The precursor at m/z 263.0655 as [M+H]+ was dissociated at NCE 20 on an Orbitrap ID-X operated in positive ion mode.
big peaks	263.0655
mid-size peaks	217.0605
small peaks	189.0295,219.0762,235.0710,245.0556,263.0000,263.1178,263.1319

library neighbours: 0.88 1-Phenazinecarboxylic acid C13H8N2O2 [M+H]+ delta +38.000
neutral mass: 262.0590
formula: C12H10N2O5
fragments: 217.0605 C11H9N2O3+
smiles: CCn1nc(C(=O)O)c(=O)c2cc3c(cc21)OCO3
name: cinoxacin
